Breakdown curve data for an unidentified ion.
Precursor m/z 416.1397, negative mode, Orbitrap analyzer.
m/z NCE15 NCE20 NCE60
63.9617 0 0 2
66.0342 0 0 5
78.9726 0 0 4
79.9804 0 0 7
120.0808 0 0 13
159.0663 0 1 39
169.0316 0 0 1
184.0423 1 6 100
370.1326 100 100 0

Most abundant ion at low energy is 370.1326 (C18H20N5O2S-); at high energy it is 184.0423 (C6H8N4OS-).
- What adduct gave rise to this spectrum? [M+HCOO]-
- Key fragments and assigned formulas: 370.1326 C18H20N5O2S-, 184.0423 C6H8N4OS-
- State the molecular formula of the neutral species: C18H21N5O2S
- Annotation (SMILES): Cc1ccc(C)c(S(=O)(=O)NCCNc2ccc(-n3cccc3)nn2)c1
- What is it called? N-(2-((6-(1H-pyrrol-1-yl)pyridazin-3-yl)amino)ethyl)-2,5-dimethylbenzenesulfonamide
